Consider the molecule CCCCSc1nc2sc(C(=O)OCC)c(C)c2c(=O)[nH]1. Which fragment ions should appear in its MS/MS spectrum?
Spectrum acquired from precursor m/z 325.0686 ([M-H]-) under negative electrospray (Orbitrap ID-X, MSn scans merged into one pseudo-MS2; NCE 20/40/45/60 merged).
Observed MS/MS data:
41.998 (12)
57.975 (75)
165.013 (6)
195.977 (7)
237.034 (8)
253.047 (3)
269.006 (27)
325.067 (100)
